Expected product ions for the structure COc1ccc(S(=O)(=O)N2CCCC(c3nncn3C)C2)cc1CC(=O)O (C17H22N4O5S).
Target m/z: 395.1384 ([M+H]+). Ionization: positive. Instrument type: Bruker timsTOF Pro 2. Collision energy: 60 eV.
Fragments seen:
#Mass	Relative	label
77.0385	34.8	C6H5+
83.0730	22.4	C5H9N+
84.0560	33.6	C3H6N3+
91.0546	28.4	C7H7+
105.0343	23.6	C7H5O+
107.0498	16.4	C7H7O+
109.0656	52.0	C7H9O+
110.0719	100.0	C5H8N3+
121.0655	17.3	C8H9O+
133.0289	21.7	C8H5O2+
136.0875	29.1	C7H10N3+
137.0607	41.0	C8H9O2+
Ion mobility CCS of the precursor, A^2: 191.2
